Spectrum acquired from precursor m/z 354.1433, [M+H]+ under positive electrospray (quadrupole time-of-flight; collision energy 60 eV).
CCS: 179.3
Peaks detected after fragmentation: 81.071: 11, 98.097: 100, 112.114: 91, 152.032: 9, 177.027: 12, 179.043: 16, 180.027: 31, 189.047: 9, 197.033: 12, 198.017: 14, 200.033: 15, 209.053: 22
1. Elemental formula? C17H18F3N3O2
2. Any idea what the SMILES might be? CC1CCCN(C(=O)Cn2cnc3c(C(F)(F)F)cccc3c2=O)C1
